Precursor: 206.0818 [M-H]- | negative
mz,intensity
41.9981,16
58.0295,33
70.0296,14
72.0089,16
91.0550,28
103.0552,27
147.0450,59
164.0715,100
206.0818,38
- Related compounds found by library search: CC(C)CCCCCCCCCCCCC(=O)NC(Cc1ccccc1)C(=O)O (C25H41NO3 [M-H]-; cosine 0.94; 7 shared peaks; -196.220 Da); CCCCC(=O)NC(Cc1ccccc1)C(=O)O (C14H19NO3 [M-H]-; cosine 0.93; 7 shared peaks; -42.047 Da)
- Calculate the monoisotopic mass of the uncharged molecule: 207.0895
- Possible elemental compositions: C9H15F2NS (-1.2 ppm), C6H14ClN5O (+1.9 ppm), C11H13NO3 (-2.3 ppm), C5H14N5O2P (+2.7 ppm)
- Anyone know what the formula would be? C11H13NO3
- Assign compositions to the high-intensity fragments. 164.0715 C9H10NO2-, 147.0450 C9H7O2-, 58.0295 C2H4NO-
- State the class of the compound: Amino acids, peptides, and analogues
- NP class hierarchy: Amino acids and Peptides / Small peptides / Dipeptides
- Substructures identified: carboxylic acid, amide, benzene ring
- Annotated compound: N-Acetyl-L-phenylalanine
- Annotation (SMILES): CC(=O)NC(Cc1ccccc1)C(=O)O
- Isolated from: Caenorhabditis elegans
- Which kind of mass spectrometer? Orbitrap ID-X, MSn scans merged into one pseudo-MS2
- Collision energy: merged NCE 20/30/40/60
